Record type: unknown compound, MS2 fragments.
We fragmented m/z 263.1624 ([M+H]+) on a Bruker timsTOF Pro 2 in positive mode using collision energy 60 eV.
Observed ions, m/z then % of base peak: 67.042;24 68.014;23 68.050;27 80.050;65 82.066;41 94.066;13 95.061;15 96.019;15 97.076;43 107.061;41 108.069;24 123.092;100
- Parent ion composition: C12H19N6O+
- Give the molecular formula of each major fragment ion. 123.092 C7H11N2+; 108.069 C6H8N2+; 107.061 C6H7N2+; 97.076 C5H9N2+; 80.050 C5H6N+
- Looking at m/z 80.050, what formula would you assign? C5H6N+
- Anyone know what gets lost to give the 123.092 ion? C5H8N4O
- What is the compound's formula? C12H18N6O
- RDBE: 7
- Any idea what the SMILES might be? Cc1nn(C)cc1C(C)NC(=O)c1cnnn1CC
